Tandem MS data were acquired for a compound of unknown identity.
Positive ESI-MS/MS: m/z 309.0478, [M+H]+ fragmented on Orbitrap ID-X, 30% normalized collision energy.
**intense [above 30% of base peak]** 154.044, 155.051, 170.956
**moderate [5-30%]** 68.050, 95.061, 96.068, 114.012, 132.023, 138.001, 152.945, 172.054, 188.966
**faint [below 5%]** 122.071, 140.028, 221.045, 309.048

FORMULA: C12H12N4O2S2
SMILES: c1([N+](=O)[O-])ccccc1SCc1n[nH]c(=S)n1CC=C
